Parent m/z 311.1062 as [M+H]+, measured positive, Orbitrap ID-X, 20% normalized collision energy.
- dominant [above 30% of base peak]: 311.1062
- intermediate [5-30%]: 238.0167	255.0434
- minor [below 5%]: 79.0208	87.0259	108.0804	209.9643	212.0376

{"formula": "C14H18N2O4S", "rdbe": "7", "groups": "amide, lactam, sulfonamide, benzene ring", "smiles": "CC(C)CNC(=O)c1cccc(N2C(=O)CCS2(=O)=O)c1"}
